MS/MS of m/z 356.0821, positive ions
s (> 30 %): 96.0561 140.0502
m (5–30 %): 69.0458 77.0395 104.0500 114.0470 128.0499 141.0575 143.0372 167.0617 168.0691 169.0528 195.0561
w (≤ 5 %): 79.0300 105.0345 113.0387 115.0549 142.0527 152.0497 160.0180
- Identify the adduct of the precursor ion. [M+H]+
- Give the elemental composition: C16H13N5O3S
- Annotate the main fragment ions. 195.0561 C12H7N2O+, 167.0617 C11H7N2+, 96.0561 C4H6N3+, 77.0395 C6H5+, 69.0458 C3H5N2+
- Anyone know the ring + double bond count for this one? 13
- Molecular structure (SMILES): Cn1nccc1NS(=O)(=O)c1cnc2onc(-c3ccccc3)c2c1
- Title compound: N-(1-methyl-1H-pyrazol-5-yl)-3-phenyl-[1,2]oxazolo[5,4-b]pyridine-5-sulfonamide
- Instrument: Bruker timsTOF Pro 2
- Which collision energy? 60 eV
- CCS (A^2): 189.1
